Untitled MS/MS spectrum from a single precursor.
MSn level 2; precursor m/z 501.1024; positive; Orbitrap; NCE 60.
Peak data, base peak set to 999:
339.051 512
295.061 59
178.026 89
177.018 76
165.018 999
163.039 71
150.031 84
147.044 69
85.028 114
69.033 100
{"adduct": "[M+H]+", "neutral_mass": "500.0955", "fragments": "339.051 C18H11O7+, 178.026 C9H6O4+, 165.018 C8H5O4+, 85.028 C4H5O2+, 69.033 C4H5O+", "formula": "C24H20O12", "groups": "phenol, alcohol, glycoside, benzene ring", "smiles": "O=c1ccc2ccc(Oc3cc4cc(O)c(OC5OC(CO)C(O)C(O)C5O)cc4oc3=O)cc2o1", "name": "demethyldaphnoretin-7-O-glucoside", "reported_from": "Daphne oleoides"}
